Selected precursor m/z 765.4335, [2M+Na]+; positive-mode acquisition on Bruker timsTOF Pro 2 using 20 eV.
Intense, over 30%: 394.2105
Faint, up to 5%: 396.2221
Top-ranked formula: C21H29N3O3. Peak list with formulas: 394.2105 C21H29N3NaO3+. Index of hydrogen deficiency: 9.
